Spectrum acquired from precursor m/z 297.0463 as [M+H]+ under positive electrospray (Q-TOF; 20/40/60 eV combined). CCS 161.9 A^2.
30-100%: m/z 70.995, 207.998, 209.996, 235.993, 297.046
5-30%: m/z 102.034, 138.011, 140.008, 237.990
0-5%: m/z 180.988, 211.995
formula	C13H13ClN2O2S
groups	amide; benzene ring; thiazole; aryl chloride
smiles	c1(CC(=O)N(C)OC)csc(-c2ccccc2Cl)n1
